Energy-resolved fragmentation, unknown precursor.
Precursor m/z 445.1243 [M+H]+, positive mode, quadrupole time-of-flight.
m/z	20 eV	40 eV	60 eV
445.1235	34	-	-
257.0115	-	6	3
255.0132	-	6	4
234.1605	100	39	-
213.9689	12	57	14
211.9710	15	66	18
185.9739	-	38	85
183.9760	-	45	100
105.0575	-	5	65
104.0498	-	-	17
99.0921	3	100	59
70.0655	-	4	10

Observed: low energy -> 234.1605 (C13H20N3O+) base peak; high energy -> 183.9760 (C7H7BrN+) base peak.
1. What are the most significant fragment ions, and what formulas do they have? 234.1605 C13H20N3O+, 211.9710 C8H7BrNO+, 183.9760 C7H7BrN+, 105.0575 C7H7N+, 104.0498 C7H6N+, 99.0921 C5H11N2+, 70.0655 C4H8N+
2. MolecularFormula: C21H25BrN4O2
3. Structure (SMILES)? c1(Br)ccc(C)nc1CC(=O)N1CCN(CC(=O)NCc2ccccc2)CC1
